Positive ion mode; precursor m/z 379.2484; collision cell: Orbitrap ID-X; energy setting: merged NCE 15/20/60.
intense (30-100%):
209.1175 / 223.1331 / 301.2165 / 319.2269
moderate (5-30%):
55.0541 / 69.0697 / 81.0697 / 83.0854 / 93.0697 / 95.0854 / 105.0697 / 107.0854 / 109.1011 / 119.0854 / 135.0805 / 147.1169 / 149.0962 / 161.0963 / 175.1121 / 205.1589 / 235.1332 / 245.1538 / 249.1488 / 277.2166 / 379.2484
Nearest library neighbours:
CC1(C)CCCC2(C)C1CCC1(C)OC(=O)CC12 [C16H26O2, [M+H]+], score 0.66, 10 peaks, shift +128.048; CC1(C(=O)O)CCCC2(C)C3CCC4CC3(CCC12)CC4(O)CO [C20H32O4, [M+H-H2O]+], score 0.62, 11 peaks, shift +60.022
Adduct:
[M+H]+
Predicted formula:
C22H34O5
Assign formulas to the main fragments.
319.2269 C20H31O3+, 301.2165 C20H29O2+, 245.1538 C16H21O2+, 235.1332 C14H19O3+, 223.1331 C13H19O3+, 209.1175 C12H17O3+, 135.0805 C9H11O+, 109.1011 C8H13+
Neutral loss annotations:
C2H4O2 (acetic acid) to 319.2269
Structure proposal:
CC(=O)OC1C(=O)C(C)=C(CCC(C)CC(=O)O)C2(C)CCCC(C)(C)C12
